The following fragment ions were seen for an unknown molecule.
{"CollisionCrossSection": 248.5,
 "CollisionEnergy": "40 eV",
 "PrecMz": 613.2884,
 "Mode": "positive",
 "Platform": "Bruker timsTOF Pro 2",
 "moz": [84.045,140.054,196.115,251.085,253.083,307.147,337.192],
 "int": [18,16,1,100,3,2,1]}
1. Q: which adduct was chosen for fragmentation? [2M+H]+
2. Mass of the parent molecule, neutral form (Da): 306.1402
3. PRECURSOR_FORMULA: C32H45N4O4S2+
4. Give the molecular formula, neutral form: C16H22N2O2S
5. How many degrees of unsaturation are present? 7
6. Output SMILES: Cc1cc(SC(C)(C)C)ccc1NC(=O)C1CCC(=O)N1
